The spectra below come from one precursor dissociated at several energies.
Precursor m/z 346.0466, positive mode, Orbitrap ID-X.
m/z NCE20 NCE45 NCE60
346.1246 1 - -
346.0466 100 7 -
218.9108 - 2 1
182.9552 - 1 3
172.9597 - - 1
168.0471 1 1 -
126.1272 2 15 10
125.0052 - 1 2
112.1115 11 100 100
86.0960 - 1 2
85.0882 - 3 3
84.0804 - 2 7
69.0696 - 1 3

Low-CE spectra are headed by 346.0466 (C14H21BrNO2S+); high-CE spectra are headed by 112.1115 (C7H14N+).
Which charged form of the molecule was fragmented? [M+H]+
Key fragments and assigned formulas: 126.1272 C8H16N+, 112.1115 C7H14N+
Elemental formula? C14H20BrNO2S
What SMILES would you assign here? CC(CS(=O)(=O)c1ccc(Br)cc1)N1CCCCC1
Name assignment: 4-bromophenyl 2-(1-piperidinyl)propyl sulfone
